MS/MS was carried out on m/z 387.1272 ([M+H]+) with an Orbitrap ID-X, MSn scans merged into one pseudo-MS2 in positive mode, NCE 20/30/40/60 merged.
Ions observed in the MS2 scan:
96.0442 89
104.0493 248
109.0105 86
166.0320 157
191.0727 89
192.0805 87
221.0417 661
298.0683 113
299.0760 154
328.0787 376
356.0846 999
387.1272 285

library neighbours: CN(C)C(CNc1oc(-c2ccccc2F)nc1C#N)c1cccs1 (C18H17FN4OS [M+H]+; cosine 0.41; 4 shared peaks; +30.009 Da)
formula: C22H18N4OS
class: Organosulfur compounds > Thioethers > Aryl thioethers
smiles: CNC(=O)c1ccccc1Sc1ccc2c(C=Cc3ccccn3)n[nH]c2c1
name: Axitinib
